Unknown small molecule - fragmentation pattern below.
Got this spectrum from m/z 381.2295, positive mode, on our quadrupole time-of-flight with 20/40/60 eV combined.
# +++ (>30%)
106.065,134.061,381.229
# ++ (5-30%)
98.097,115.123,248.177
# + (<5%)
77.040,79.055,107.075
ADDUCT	[M+H]+
NEUTRAL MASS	380.2212
PRECURSOR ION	C22H29N4O2+
FORMULA	C22H28N4O2
SMILES	Cc1ccncc1CC(=O)NCC1CCCN(C(=O)Cc2cnccc2C)C1
